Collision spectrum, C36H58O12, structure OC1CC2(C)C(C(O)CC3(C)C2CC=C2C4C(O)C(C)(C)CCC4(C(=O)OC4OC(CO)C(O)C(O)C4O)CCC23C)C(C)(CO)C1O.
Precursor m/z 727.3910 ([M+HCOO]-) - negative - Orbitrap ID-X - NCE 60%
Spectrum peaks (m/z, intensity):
#MZ	Int.	annotation
407.2938	100	C28H39O2-
391.2983	55
389.2834	83
377.2815	27
176.0474	21
83.0497	27	C5H7O-
73.0291	95	C3H5O2-
71.0136	35	C3H3O2-
